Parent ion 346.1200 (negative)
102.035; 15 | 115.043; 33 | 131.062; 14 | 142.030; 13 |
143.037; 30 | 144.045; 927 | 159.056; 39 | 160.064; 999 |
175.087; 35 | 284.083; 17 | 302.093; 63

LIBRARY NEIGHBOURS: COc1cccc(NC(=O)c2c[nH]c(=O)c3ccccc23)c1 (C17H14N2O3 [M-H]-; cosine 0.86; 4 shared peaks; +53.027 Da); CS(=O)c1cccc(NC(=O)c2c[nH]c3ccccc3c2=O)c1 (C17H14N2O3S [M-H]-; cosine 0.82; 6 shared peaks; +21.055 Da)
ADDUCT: [M-H]-
FORMULA: C20H17N3O3
SMILES: CN1C(=O)CCc2cc(NC(=O)c3c[nH]c4ccccc4c3=O)ccc21
INSTRUMENT: Bruker timsTOF Pro 2
COLLISION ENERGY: 60 eV
CCS: 187.8
